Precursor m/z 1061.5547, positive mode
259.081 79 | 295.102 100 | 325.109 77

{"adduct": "[M+H]+", "formula": "C52H84O22", "precursor_ion": "C52H85O22+", "fragments": "295.102 C11H19O9+, 259.081 C11H15O7+", "np_class": "Terpenoids; Triterpenoids; Oleanane triterpenoids", "smiles": "CC1(C)CCC2(C(=O)O)C(O)CC3(C)C(=CCC4C5(C)CCC(OC6OC(COC7OCC(O)C(O)C7OC7OCC(O)C(O)C7O)C(O)C(O)C6OC6OC(CO)C(O)C(O)C6O)C(C)(C)C5CCC43C)C2C1", "instrument": "Orbitrap ID-X", "collision_energy": "20% (normalized)"}
